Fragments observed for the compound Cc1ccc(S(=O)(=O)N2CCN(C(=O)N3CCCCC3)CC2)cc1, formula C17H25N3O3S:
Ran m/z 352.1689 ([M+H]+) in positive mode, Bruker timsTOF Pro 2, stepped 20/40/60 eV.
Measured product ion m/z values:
#M/Z, Rel. Int., Annotation
69.070, 127, C5H9+
84.081, 27, C5H10N+
91.054, 55, C7H7+
112.076, 1000, C6H10NO+
267.081, 31, C12H15N2O3S+
352.169, 212, C17H26N3O3S+
